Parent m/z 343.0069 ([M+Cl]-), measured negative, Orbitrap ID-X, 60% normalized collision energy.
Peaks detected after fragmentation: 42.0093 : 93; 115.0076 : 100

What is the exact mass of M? 308.0375. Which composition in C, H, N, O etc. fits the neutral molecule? C8H8N10S2. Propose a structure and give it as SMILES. Cn1nnnc1Sc1ccc(Sc2nnnn2C)nn1. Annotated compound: 3,6-bis[(1-methyl-1H-tetraazol-5-yl)sulfanyl]pyridazine.
